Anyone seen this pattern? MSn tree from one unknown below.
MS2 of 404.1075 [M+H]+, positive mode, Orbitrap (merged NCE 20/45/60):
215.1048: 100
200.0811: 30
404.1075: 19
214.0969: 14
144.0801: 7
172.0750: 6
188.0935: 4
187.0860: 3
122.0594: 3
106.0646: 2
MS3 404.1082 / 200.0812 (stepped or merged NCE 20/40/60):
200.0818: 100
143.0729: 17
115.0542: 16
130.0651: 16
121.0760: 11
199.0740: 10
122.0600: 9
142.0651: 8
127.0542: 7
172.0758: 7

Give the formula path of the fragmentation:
C19H19FN3O4S+, minus C8H9FO3S gives C11H10N3O+
Elemental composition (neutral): C19H18FN3O4S. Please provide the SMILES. COc1ccc(-c2ccc(C)c(NS(=O)(=O)c3ccc(OC)c(F)c3)c2)nn1.
